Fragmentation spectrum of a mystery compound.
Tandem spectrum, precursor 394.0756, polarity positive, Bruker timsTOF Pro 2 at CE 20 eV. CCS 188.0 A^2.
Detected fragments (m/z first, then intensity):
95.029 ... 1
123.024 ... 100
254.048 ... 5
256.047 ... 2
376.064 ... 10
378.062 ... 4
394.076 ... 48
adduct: [M+H]+
formula: C21H13ClFN3O2
smiles: O=C(Nc1cc(Cl)ccc1-c1nc2ccccc2[nH]c1=O)c1ccc(F)cc1
